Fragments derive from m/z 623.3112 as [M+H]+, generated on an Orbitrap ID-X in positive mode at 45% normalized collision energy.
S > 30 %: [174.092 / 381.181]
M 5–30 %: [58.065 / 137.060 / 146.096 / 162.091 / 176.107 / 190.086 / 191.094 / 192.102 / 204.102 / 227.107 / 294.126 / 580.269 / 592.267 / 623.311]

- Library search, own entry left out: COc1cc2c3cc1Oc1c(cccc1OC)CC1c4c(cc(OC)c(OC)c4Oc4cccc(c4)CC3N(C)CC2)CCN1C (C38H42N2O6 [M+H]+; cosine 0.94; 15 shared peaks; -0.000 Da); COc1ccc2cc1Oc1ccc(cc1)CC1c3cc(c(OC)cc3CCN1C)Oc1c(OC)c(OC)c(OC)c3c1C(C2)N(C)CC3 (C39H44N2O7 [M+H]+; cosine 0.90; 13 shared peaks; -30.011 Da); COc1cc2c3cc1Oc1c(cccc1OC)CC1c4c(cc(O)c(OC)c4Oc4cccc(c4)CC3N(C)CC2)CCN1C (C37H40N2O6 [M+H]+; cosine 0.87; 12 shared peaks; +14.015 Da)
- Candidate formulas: C41H47ClOS (+0.5 ppm), C38H42N2O6 (-0.6 ppm), C22H50N6O10S2 (+1.5 ppm), C30H49ClF2N2O5S (+3.3 ppm), C26H47F5N4O3S2 (+4.7 ppm); 266 CHNOPSFCl formulas within 5 ppm
- Formula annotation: C38H42N2O6
- Main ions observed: 592.267 C37H38NO6+; 580.269 C36H38NO6+; 58.065 C3H8N+
- What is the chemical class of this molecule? Lignans, neolignans and related compounds
- Deduced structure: COc1ccc2cc1Oc1ccc(cc1)CC1c3cc(c(OC)cc3CCN1C)Oc1c(OC)c(OC)cc3c1C(C2)N(C)CC3
- Proper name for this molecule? Pheanthine
